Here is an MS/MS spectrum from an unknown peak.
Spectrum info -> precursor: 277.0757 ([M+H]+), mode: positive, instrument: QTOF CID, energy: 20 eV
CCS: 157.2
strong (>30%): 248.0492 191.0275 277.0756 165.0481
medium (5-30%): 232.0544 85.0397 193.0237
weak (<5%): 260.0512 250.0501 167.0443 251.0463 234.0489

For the [M+H]+ case the neutral comes to 277.0757 - 1.0073 = 276.0684 Da.
Of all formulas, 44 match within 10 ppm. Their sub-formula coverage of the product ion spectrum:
C6H11F3N4O5 +1.0 ppm, 80%
C12H12N4O2S +1.2 ppm, 94%
C11H14ClFN2O3 +2.6 ppm, 94%
C10H14FN2O4P +3.3 ppm, 94%
C7H13ClN8S +4.3 ppm, 68%
Tie-break: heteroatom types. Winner C12H12N4O2S (+1.2 ppm, RDBE 9); runner-up C11H14ClFN2O3 needs more element kinds.
Diagnostic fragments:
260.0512 C12H10N3O2S+, loss of ammonia (H3N)
248.0492 C11H10N3O2S+, loss of CH3N
232.0544 C11H10N3OS+, loss of formamide (or NH3 + CO) (CH3NO)
191.0275 C9H7N2OS+, loss of C3H6N2O
165.0481 C8H9N2S+, loss of C4H4N2O2
85.0397 C3H5N2O+, loss of C9H8N2OS
Portions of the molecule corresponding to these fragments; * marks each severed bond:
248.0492 *C(=O)NC(*)C(=O)Nc1nc2ccc(C)cc2s1
191.0275 *C(=O)Nc1nc2ccc(C)cc2s1
165.0481 *Nc1nc2ccc(C)cc2s1
85.0397 *C1CNC(=O)N1
Assigned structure Cc1ccc2nc(NC(=O)C3CNC(=O)N3)sc2c1; molecular formula C12H12N4O2S.
Stereochemistry: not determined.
